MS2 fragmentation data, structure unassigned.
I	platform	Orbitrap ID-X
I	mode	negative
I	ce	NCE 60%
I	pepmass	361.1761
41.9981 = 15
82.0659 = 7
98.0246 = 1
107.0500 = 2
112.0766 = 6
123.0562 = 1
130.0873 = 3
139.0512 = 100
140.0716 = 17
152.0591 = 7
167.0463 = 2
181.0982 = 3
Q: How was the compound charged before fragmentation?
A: [M-H]-
Q: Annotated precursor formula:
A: C19H25N2O5-
Q: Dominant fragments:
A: 140.0716 C7H10NO2-; 139.0512 C6H7N2O2-; 41.9981 CNO-
Q: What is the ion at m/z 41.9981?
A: CNO-
Q: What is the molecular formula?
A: C19H26N2O5
Q: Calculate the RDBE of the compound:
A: 8
Q: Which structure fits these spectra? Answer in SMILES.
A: CC(C)CC(NC(=O)C1CCCN1C(=O)OCc1ccccc1)C(=O)O
Q: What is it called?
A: Prolylleucine
